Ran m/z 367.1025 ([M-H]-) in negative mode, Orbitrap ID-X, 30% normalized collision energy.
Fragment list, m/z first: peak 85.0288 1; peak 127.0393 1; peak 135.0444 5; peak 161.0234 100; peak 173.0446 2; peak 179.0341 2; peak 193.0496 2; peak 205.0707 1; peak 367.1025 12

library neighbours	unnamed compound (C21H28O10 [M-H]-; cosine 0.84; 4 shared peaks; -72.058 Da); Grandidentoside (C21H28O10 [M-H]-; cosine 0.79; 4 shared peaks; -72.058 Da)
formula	C17H20O9
fragments	161.0234 C9H5O3-; 135.0444 C8H7O2-
np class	Shikimates and Phenylpropanoids; Phenylpropanoids (C6-C3)
smiles	COC(=O)C1(O)CC(O)C(O)C(OC(=O)C=Cc2ccc(O)c(O)c2)C1
reported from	Sinoadina racemosa, Chimarrhis turbinata and 16 more
